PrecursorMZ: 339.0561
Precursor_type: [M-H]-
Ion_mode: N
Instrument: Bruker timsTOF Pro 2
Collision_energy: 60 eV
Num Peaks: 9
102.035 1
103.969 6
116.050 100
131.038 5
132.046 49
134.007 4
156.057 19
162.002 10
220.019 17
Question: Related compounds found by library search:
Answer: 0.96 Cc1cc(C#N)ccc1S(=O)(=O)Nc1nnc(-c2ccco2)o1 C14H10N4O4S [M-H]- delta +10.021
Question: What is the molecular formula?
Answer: C16H12N4O3S
Question: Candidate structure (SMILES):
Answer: Cc1cc(C#N)ccc1S(=O)(=O)Nc1nnc(-c2ccccc2)o1
